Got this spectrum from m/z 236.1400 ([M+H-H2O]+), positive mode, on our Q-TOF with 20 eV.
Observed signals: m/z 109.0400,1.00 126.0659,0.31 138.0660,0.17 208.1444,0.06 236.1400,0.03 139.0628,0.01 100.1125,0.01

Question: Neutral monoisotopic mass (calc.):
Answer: 253.1426
Question: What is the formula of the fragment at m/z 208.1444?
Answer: C11H18N3O+
Question: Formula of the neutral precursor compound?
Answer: C12H19N3O3
Question: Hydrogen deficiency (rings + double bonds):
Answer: 5
Question: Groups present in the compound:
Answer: carboxylic acid, amide, pyrazole
Question: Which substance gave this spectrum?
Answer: 2-ethyl-2-{[(5-methyl-1H-pyrazol-3-yl)formamido]methyl}butanoic acid
Question: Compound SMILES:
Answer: CCC(CC)(CNC(=O)c1cc(C)[nH]n1)C(=O)O
